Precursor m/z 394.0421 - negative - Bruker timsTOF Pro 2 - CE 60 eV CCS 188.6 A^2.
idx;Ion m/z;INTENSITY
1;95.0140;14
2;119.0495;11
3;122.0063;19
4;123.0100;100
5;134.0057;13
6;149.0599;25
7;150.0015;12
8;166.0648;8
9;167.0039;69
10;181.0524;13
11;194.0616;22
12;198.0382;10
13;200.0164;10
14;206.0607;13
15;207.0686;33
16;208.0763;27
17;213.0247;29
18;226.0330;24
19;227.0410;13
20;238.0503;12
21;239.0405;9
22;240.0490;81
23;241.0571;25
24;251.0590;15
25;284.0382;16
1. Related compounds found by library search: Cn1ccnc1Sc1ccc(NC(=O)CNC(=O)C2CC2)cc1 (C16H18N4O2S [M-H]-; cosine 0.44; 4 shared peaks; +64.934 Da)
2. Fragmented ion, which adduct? [M-H]-
3. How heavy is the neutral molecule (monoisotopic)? 395.0497
4. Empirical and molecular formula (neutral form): C17H17NO6S2
5. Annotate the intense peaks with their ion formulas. 284.0382 C15H10NO3S-; 150.0015 C7H4NOS-; 149.0599 C9H9O2-; 134.0057 C7H4NS-; 122.0063 C6H4NS-
6. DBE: 10
7. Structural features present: carboxylic acid; aniline nitrogen; sulfonamide; thioether; benzene ring
8. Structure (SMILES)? CSc1cc(C(=O)O)ccc1NS(=O)(=O)c1ccc2c(c1)OCCCO2
